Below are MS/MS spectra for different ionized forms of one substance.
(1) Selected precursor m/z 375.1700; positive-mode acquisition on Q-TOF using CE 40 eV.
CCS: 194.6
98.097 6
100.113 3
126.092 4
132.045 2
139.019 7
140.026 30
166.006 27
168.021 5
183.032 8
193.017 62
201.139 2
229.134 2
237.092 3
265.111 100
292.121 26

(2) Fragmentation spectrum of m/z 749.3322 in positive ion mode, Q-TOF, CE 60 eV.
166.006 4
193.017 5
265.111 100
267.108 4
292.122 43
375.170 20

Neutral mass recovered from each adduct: 374.1627 from 375.1700 as [M+H]+, 374.1625 from 749.3322 as [2M+H]+.
What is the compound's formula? C18H23ClN6O. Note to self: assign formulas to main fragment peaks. from the [2M+H]+ precursor, 375.170 C18H24ClN6O+, 265.111 C14H18ClN2O+, 193.017 C9H6ClN2O+, 166.006 C8H5ClNO+. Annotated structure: CC1CCCCN1C(=O)c1ccc(NCc2nnnn2C2CC2)cc1Cl.
